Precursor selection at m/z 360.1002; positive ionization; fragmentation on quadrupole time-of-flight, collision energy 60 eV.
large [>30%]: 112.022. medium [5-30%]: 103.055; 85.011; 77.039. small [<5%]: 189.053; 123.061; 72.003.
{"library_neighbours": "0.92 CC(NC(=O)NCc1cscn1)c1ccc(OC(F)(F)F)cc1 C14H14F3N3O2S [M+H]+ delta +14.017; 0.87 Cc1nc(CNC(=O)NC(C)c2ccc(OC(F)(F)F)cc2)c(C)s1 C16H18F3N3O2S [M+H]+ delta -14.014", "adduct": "[M+H]+", "formula": "C15H16F3N3O2S", "fragments": "189.053 C9H8F3O+; 112.022 C5H6NS+", "rdbe": "8", "groups": "urea, benzene ring, thiazole, trifluoromethyl", "smiles": "Cc1cnc(CNC(=O)NC(C)c2ccc(OC(F)(F)F)cc2)s1", "name": "3-[(5-methyl-1,3-thiazol-2-yl)methyl]-1-[(1S)-1-[4-(trifluoromethoxy)phenyl]ethyl]urea"}
